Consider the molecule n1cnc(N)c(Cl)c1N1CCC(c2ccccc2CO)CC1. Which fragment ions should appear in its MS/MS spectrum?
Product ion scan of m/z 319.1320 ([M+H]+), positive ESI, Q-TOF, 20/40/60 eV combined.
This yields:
91.055=9 (C7H7+)
100.991=16
115.055=7 (C9H7+)
128.002=7 (C4H3ClN3+)
129.070=10 (C10H9+)
131.086=13 (C10H11+)
155.013=10 (C5H4ClN4+)
157.028=35 (C5H6ClN4+)
183.044=47 (C7H8ClN4+)
319.132=100 (C16H20ClN4O+)
CCS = 179.5
